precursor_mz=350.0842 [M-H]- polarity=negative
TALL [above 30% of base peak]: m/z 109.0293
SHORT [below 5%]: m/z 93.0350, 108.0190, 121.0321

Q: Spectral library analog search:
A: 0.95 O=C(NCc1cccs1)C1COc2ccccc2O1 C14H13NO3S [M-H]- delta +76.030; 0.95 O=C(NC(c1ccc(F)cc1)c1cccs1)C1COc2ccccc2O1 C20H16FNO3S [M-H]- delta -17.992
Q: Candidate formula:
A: C20H17NO3S
Q: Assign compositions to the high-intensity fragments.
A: 109.0293 C6H5O2-; 93.0350 C6H5O-
Q: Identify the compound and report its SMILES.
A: O=C(NC(c1ccccc1)c1cccs1)C1COc2ccccc2O1
Q: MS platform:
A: Bruker timsTOF Pro 2
Q: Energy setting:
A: 40 eV
Q: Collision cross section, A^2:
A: 185.9
